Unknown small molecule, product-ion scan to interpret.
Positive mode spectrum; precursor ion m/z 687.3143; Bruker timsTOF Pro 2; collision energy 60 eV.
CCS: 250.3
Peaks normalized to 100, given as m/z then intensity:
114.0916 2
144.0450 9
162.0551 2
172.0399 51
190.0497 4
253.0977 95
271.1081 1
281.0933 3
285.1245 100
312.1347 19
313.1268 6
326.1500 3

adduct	[2M+H]+
neutral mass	343.1532
precursor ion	C36H43N6O8+
fragments	312.1347 C17H18N3O3+, 285.1245 C16H17N2O3+, 253.0977 C15H13N2O2+, 172.0399 C10H6NO2+, 144.0450 C9H6NO+
formula	C18H21N3O4
rdbe	10
groups	amide, methoxy, benzene ring, pyridine, pyrrolidine
smiles	CNC(=O)C1(COC)CCCN1C(=O)c1cc2ccccc2c(=O)[nH]1
